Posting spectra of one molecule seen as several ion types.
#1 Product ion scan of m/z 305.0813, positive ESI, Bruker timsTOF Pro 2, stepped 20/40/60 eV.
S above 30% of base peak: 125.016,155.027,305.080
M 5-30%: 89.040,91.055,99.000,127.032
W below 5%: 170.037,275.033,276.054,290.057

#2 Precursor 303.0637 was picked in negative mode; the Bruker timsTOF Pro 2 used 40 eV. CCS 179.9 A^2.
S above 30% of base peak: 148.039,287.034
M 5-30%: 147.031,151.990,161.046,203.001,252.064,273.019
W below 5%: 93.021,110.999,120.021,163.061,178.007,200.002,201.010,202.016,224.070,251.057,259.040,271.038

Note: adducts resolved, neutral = 304.0740 from 305.0813 as [M+H]+; 304.0710 from 303.0637 as [M-H]-.
FORMULA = C14H13ClN4O2
FRAGMENTS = from the [M+H]+ precursor, 155.027 C8H8ClO+, 127.032 C7H8Cl+, 125.016 C7H6Cl+, 99.000 C5H4Cl+, 89.040 C7H5+
SMILES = COc1ccc(Cl)cc1CNc1ncnc2onc(C)c12
